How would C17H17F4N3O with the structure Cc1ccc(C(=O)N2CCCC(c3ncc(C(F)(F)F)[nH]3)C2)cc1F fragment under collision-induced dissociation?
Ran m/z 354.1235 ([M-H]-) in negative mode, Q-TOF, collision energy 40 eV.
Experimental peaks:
strong (>30%): 354.123 [C17H16F4N3O-] 218.091 [C9H11F3N3-]
medium (5-30%): 148.026 [C5H3F3N2-] 201.065 [C9H8F3N2-] 189.064 [C8H8F3N2-] 165.047
weak (<5%): 149.052 [C8H6FN2-] 294.104 [C17H13FN3O-] 216.075 [C9H9F3N3-] 179.063 161.033 [C6H4F3N2-] 152.052 [C8H7FNO-] 266.110 [C16H13FN3-] 314.109 [C17H14F2N3O-] 174.041 [C7H5F3N2-]
Ion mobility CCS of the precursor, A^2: 189.5
